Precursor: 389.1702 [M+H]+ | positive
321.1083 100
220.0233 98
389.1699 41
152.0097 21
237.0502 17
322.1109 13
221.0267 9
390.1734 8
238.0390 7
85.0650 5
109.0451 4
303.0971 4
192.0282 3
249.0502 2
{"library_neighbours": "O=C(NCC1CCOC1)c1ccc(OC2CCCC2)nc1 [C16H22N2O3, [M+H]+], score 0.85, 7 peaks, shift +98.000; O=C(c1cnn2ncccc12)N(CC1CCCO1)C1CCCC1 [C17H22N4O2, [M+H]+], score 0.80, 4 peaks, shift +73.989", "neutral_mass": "388.1621", "candidate_formulas": "C21H25FN2O2S (+2.2 ppm), C20H27ClF2O3 (+3.2 ppm), C13H21F5N6O2 (-4.4 ppm), C12H29ClN6O4S (-7.8 ppm), C10H23ClF2N10O2 (-8.5 ppm); 112 CHNOPSFCl formulas within 10 ppm", "formula": "C21H25FN2O2S", "fragments": "321.1083 C16H18FN2O2S+; 303.0971 C16H16FN2OS+; 237.0502 C11H10FN2OS+; 220.0233 C11H7FNOS+; 192.0282 C10H7FNS+; 109.0451 C7H6F+; 85.0650 C5H9O+", "smiles": "O=C(c1csc(Cc2cccc(F)c2)n1)N(CC1CCCO1)C1CCCC1", "instrument": "Bruker timsTOF Pro 2", "collision_energy": "20/40/60 eV combined", "ccs": "191.6"}
